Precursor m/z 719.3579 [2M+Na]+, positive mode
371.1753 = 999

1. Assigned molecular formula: C19H25FN2O3
2. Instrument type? Bruker timsTOF Pro 2
3. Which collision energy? stepped 20/40/60 eV
4. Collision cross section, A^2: 263.0
